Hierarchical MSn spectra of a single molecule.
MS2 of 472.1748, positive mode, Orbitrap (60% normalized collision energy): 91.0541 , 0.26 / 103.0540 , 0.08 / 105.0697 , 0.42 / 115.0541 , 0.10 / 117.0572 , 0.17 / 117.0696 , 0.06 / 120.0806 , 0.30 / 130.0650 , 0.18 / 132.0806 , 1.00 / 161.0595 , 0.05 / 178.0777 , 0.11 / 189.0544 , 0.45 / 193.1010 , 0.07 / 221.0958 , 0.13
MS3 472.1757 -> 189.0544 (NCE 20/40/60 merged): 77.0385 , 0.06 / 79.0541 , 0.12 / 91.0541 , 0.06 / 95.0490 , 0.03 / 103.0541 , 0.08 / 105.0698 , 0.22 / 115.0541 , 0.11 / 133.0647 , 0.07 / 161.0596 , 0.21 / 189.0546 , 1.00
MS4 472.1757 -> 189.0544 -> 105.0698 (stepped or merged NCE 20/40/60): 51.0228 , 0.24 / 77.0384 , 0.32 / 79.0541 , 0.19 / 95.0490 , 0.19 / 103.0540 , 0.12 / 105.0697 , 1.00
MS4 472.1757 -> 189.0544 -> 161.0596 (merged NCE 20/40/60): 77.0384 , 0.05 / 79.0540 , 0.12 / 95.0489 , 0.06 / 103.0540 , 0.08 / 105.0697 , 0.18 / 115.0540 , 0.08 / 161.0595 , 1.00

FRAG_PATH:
C28H26NO6+ -(C17H17NO3)-> C11H9O3+ -(C3O3)-> C8H9+
C28H26NO6+ -(C17H17NO3)-> C11H9O3+ -(CO)-> C10H9O2+
Fragmented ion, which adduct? [M+H]+
What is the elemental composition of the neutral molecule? C28H25NO6
Deduced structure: Cc1c(Cc2ccccc2)c(=O)oc2cc(OCC(=O)NC(Cc3ccccc3)C(=O)O)ccc12
